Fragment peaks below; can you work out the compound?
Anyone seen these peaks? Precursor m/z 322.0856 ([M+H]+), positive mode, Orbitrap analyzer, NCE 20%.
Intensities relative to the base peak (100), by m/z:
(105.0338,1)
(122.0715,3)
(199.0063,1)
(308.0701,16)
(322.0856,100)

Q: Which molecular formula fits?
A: C14H15N3O4S
Q: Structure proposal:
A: COC(=O)c1ccc(S(=O)(=O)N2CCn3nccc3C2)cc1
